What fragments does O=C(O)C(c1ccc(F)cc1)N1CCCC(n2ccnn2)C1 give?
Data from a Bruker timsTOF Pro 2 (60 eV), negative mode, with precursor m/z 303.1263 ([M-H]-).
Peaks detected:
m/e|Relative intensity|annotation
68.0243|100.0|C2H2N3-
93.0460|11.0|C5H5N2-
95.0282|9.2|
109.0454|21.8|C7H6F-
117.0459|5.1|C7H5N2-
133.0451|8.7|C9H6F-
134.0355|14.1|
134.0404|31.7|C8H5FN-
143.0479|25.5|
147.0608|9.8|C10H8F-
150.0727|9.8|C9H9FN-
161.0510|11.1|
CCS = 193.6
